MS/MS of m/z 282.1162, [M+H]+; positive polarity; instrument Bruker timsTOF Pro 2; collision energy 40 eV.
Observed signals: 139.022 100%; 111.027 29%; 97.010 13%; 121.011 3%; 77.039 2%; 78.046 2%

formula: C14H19NO3S
smiles: CCc1ccsc1C(=O)N(CC(C)C(=O)O)C1CC1
name: 3-[N-cyclopropyl-1-(3-ethylthiophen-2-yl)formamido]-2-methylpropanoic acid
